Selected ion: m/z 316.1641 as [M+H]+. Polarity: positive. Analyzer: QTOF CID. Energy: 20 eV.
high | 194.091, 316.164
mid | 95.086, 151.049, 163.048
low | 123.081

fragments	194.091 C7H11F3N3+; 163.048 C6H6F3N2+; 95.086 C7H11+
formula	C15H20F3N3O
groups	amide; imidazole; trifluoromethyl
smiles	CN(Cc1nccn1CC(F)(F)F)C(=O)C1CC2CCC1C2
